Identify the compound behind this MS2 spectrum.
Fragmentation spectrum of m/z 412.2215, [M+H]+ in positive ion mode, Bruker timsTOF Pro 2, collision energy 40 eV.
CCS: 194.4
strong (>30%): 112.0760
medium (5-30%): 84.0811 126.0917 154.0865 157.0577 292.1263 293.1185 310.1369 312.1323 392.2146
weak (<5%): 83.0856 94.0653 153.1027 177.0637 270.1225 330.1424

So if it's [M+H]+, the molecule itself is 412.2215 - 1.0073 = 411.2142 Da.
76 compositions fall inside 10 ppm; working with C21H28F3N3O2 (+2.1 ppm; RDBE 8).
Interpretation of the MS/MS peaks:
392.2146 C21H28F2N3O2+, loss of hydrogen fluoride (FH)
310.1369 C15H18F2N3O2+, loss of C6H11F
157.0577 C7H7F2N2+, loss of C14H22FNO2
154.0865 C8H12NO2+, loss of C13H17F3N2
126.0917 C7H12NO+, loss of C14H17F3N2O
112.0760 C6H10NO+, loss of C15H19F3N2O
84.0811 C5H10N+, loss of C16H19F3N2O2; tetrahydropyridinium (piperidine type)
Fragments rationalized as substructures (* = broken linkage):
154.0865 *C(=O)C1CCN(C(C)=O)CC1
126.0917 *C1CCN(C(C)=O)CC1
84.0811 *C1CCN(*)CC1
Result: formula C21H28F3N3O2, SMILES CC(=O)N1CCC(C(=O)Nc2cc(C(F)(F)F)ccc2NC2CCCCC2)CC1
